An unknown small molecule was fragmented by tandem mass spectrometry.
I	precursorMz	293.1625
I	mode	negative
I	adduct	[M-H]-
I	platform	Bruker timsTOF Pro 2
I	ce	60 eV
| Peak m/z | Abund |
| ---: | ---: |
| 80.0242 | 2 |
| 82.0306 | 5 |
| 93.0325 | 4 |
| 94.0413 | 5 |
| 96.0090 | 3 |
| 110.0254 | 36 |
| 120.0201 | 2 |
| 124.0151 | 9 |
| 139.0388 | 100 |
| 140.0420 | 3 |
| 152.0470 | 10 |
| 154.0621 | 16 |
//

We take [M-H]-, so the intact neutral weighs 293.1625 + 1.0073 = 294.1698 Da.
Only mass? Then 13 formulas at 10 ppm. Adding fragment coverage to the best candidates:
C14H22N4O3 +2.0 ppm, 98%
C12H24F2N4S +2.7 ppm, 77%
C9H23ClN8O +4.9 ppm, 92%
C8H23N8O2P +5.5 ppm, 88%
Chosen: C14H22N4O3. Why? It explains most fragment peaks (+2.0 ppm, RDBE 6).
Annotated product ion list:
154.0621 C6H8N3O2-, loss of C8H13NO
152.0470 C6H6N3O2-, loss of C8H15NO
110.0254 C5H4NO2-, loss of C9H17N3O
94.0413 C4H4N3-, loss of C10H17NO3
Annotated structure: methyl 1-methyl-5-[({[1-(propan-2-yl)cyclopropyl]methyl}carbamoyl)amino]-1H-pyrazole-3-carboxylate (C14H22N4O3), COC(=O)c1cc(NC(=O)NCC2(C(C)C)CC2)n(C)n1
